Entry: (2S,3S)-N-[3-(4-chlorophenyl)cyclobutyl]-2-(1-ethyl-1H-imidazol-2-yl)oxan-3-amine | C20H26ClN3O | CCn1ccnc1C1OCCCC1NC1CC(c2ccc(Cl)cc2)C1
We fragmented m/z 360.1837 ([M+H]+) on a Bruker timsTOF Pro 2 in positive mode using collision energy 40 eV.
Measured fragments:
**> 30 %** 179.1188 [C10H15N2O+]
**5–30 %** 109.0768 [C6H9N2+],110.0843 [C6H10N2+],111.0919 [C6H11N2+],129.0709 [C10H9+],130.0785 [C10H10+],137.0715 [C7H9N2O+],149.1081 [C9H13N2+],151.0876,151.1237 [C9H15N2+],165.0474 [C10H10Cl+]
**≤ 5 %** 81.0452 [C4H5N2+],82.0531 [C4H6N2+],97.0765 [C5H9N2+],123.0925 [C7H11N2+],125.0164 [C7H6Cl+],161.1079 [C10H13N2+]
CCS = 192.8
